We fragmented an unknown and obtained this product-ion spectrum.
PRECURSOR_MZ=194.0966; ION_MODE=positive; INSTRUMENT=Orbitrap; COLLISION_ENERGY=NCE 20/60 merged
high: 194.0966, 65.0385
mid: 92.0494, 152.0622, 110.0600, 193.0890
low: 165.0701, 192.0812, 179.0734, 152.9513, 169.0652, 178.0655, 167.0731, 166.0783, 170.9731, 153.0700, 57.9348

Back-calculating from [M+H]+, 194.0966 - 1.0073 yields a neutral mass of 193.0893 Da.
Tolerance 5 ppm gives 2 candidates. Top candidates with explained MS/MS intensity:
C14H11N +0.9 ppm, 84%
C6H15N3O2S +4.3 ppm, 3%
The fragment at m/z 179.0734 argues against C6H15N3O2S, since only C14H11N gives a fit, namely C13H9N+.
Looks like C14H11N is the answer: fragments fit, +0.9 ppm, RDBE 10.
Given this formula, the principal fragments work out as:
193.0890 C14H11N+, loss of H
179.0734 C13H9N+, loss of a methyl radical (CH3)
92.0494 C6H6N+, loss of C8H6
Substructures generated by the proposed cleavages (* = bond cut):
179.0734 *c1cccc(C#Cc2ccccc2)n1
92.0494 *c1cccc(C)n1
Thus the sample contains MPEP (C14H11N), drawn as Cc1cccc(C#Cc2ccccc2)n1.
Chemotaxonomic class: Pyridines and derivatives / Methylpyridines
